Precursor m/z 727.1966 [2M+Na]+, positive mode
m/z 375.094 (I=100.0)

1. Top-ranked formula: C17H15F3N2O3
2. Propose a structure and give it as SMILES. O=C1CCN(C(=O)c2ccc(-c3cccc(C(F)(F)F)c3)o2)CCN1
3. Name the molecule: 1-{5-[3-(trifluoromethyl)phenyl]furan-2-carbonyl}-1,4-diazepan-5-one
4. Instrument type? Bruker timsTOF Pro 2
5. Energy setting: 40 eV
6. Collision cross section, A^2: 239.4
